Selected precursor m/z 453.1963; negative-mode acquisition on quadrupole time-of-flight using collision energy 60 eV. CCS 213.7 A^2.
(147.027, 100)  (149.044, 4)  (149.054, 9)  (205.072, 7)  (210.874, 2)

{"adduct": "[M+HCOO]-", "neutral_mass": "408.1984", "formula": "C23H28N4OS", "fragments": "149.044 C9H9S-; 147.027 C9H7S-", "rdbe": "12", "smiles": "c1(N2CCC(CNC(=O)NC(C)c3sc4ccccc4c3C)CC2)ccncc1"}
